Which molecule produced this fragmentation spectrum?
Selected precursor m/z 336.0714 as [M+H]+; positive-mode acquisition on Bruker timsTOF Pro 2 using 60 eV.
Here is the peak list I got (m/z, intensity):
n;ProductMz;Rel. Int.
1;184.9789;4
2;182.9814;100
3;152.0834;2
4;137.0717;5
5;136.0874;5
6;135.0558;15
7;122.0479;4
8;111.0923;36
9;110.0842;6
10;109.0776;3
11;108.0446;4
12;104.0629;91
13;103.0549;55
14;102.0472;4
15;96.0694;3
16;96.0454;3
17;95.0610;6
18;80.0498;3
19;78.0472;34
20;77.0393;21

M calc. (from [M+H]+): 336.0714 - 1.0073 = 335.0641 Da
The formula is C15H18BrN3O (+2.4 ppm, RDBE 8).
Top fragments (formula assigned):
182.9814 C8H8Br+, loss of C7H11N3O
111.0923 C6H11N2+, loss of C9H8BrNO
104.0629 C8H8+, loss of C7H11BrN3O
103.0549 C8H7+, loss of C7H12BrN3O
77.0393 C6H5+, loss of C9H14BrN3O; phenyl
Identified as Cc1cccc(CNC(=O)c2c(C)nn(C)c2C)c1Br (molecular formula C15H18BrN3O).
